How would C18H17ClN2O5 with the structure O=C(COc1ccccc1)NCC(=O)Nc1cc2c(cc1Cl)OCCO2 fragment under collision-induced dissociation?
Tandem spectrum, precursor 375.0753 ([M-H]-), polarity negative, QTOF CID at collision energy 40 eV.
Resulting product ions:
strong (>30%): 93.0354 [C6H5O-] 155.9860 [C6H3ClNO2-]
medium (5-30%): 177.0307 [C8H5N2O3-] 184.0173 [C8H7ClNO2-] 217.0244 [C10H5N2O4-] 239.0235 [C10H8ClN2O3-] 241.0387 [C10H10ClN2O3-] 253.0622
weak (<5%): 134.0601 [C8H8NO-] 136.0026
CCS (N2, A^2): 191.0
